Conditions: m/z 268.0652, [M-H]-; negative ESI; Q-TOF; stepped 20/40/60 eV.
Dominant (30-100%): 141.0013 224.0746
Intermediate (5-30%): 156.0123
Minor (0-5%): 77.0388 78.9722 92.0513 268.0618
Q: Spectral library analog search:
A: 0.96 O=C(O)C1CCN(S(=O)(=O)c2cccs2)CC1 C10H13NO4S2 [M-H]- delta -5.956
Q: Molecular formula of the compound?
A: C12H15NO4S
Q: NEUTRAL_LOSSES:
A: CO2 (carbon dioxide) to 224.0746
Q: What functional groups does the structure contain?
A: carboxylic acid; sulfonamide; benzene ring; piperidine
Q: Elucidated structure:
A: O=C(O)C1CCCN(S(=O)(=O)c2ccccc2)C1
